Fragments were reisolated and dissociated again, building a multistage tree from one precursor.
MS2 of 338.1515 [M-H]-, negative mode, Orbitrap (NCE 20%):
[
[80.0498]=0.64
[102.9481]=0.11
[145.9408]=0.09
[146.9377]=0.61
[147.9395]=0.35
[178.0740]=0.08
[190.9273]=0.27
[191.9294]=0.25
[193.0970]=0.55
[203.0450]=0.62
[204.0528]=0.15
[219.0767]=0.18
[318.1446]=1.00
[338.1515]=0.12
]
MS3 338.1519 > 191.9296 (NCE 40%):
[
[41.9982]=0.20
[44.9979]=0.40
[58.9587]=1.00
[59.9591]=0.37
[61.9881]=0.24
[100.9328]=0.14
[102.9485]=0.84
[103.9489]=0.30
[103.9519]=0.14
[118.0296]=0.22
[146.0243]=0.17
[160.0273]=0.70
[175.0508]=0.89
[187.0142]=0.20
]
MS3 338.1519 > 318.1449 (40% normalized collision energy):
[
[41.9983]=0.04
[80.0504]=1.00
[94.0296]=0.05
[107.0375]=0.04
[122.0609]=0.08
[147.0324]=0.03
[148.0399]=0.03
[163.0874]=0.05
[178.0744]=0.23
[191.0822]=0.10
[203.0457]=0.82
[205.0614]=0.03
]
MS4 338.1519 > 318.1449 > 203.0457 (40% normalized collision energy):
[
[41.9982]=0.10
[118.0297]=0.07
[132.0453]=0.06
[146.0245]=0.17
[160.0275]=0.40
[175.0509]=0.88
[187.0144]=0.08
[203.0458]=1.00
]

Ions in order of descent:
C16H21FN3O4- -(FH)-> C16H20N3O4- -(C6H13NO)-> C10H7N2O3-
Q: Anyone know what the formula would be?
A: C16H22FN3O4
Q: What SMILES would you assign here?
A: COc1cc(C(=O)N(C)C)ccc1NC(=O)N1CCC(F)(CO)C1
